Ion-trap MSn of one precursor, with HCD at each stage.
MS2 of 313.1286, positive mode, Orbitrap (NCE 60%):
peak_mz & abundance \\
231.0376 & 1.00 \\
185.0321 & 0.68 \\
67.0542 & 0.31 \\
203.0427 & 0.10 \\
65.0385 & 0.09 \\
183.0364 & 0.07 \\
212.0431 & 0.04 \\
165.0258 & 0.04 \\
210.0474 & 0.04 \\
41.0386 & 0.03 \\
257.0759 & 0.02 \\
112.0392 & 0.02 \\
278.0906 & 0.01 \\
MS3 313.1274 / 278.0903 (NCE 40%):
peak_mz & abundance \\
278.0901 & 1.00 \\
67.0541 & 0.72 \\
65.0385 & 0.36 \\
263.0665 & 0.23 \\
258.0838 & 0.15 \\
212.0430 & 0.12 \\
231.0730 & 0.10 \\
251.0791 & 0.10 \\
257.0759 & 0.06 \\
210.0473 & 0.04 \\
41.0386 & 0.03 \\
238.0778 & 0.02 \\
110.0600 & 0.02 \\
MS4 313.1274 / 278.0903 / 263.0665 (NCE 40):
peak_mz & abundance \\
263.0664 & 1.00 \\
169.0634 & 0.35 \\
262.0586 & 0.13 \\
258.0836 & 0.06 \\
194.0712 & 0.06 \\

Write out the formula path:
C14H16F3N4O+, minus H5NO gives C14H11F3N3+, minus CH3 gives C13H8F3N3+
Adduct	[M+H]+
Formula	C14H15F3N4O
Smiles	NC(CNC(=O)c1cccn2cc(C(F)(F)F)nc12)C1CC1
